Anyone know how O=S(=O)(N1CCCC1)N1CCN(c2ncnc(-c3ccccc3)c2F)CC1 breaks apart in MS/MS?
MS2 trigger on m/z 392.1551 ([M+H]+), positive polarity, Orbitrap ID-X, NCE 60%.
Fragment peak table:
56.0493 8 C3H6N+
124.0555 27
174.0588 32 C7H12NO2S+
188.0742 7 C8H14NO2S+
190.0774 26 C10H9FN3+
196.0869 7 C12H10N3+
202.0774 61 C11H9FN3+
203.0853 69
204.0932 15 C11H11FN3+
206.0485 6
209.0823 9 C12H9N4+
210.1026 48 C13H12N3+
211.1104 7 C13H13N3+
212.1183 20 C13H14N3+
216.0933 55 C12H11FN3+
228.0932 7 C13H11FN3+
230.1088 100 C13H13FN3+
237.1135 12 C14H13N4+
257.1197 62 C14H14FN4+
392.1547 8 C18H23FN5O2S+
